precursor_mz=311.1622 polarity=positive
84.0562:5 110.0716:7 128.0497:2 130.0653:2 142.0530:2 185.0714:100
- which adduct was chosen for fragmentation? [M+H]+
- Which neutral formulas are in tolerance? C14H27ClO5 (+0.7 ppm), C16H18N6O (+2.3 ppm), C8H19F5N6O (+2.8 ppm); 33 CHNOPSFCl formulas within 10 ppm
- Assigned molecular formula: C16H18N6O
- Give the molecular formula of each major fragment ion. 185.0714 C11H9N2O+, 110.0716 C5H8N3+, 84.0562 C3H6N3+
- Substructure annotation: amide, benzene ring, pyrazole
- Structure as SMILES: Cc1cn(-c2ccccc2)nc1C(=O)NC(C)c1nncn1C
- MS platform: Bruker timsTOF Pro 2
- Energy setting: 40 eV
- Collision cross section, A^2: 181.7
